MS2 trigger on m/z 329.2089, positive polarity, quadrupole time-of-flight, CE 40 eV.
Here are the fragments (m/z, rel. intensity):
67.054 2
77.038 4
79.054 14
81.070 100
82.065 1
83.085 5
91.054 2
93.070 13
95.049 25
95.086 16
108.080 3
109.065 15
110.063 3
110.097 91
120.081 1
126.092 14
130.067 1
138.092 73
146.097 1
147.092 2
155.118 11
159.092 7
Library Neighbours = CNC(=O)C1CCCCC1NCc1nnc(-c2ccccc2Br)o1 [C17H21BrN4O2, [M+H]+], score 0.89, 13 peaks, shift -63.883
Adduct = [M+H]+
Formula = C17H24N6O
Fragments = 138.092 C8H12NO+; 126.092 C7H12NO+; 110.097 C7H12N+; 109.065 C7H9O+; 95.086 C7H11+; 95.049 C6H7O+; 81.070 C6H9+; 79.054 C6H7+
Diagnostic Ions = 77.038 = phenyl
Rdbe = 9
Smiles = Cc1cccc(C)c1-n1nnnc1CNC1CCCCC1C(N)=O
